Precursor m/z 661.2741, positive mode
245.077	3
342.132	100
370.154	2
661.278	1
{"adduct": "[2M+Na]+", "formula": "C17H21NO5", "precursor_ion": "C34H42N2NaO10+", "fragments": "342.132 C17H21NNaO5+", "instrument": "Bruker timsTOF Pro 2", "collision_energy": "20/40/60 eV combined", "ccs": "253.2"}
